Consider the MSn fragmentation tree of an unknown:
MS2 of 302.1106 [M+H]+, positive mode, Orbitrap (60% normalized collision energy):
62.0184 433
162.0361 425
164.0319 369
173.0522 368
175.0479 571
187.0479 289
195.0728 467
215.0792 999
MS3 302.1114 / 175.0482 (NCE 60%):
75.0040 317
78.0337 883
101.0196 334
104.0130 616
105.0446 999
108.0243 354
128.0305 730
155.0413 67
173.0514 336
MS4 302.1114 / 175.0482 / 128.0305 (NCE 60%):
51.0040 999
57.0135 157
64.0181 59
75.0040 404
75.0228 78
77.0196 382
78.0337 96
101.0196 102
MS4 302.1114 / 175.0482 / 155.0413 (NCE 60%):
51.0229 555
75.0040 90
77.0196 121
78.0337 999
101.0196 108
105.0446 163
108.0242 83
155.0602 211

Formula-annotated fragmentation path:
C13H15F3N3O2+, minus C6H9NO2 gives C7H6F3N2+, minus CH2FN gives C6H4F2N+
C13H15F3N3O2+, minus C6H9NO2 gives C7H6F3N2+, minus FH gives C7H5F2N2+
Formula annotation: C13H14F3N3O2. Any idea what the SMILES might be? O=C1OCCN1C1CCN(c2cccc(C(F)(F)F)n2)C1.
